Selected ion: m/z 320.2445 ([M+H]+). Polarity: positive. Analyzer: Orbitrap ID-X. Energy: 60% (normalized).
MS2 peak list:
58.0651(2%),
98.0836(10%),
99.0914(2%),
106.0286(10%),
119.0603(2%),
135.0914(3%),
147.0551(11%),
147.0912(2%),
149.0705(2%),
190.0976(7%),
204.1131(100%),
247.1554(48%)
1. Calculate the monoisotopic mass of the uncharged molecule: 319.2372
2. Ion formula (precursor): C17H30N5O+
3. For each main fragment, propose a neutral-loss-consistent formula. 247.1554 C13H19N4O+, 204.1131 C11H14N3O+, 147.0551 C8H7N2O+
4. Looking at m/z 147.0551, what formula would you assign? C8H7N2O+
5. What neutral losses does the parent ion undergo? C4H11N (diethylamine) to 247.1554
6. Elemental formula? C17H29N5O
7. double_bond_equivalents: 6
8. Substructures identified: amide; tertiary amine; aniline nitrogen; pyridine; piperazine
9. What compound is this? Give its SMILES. CCN(CC)CCNC(=O)c1ccc(N2CCN(C)CC2)nc1
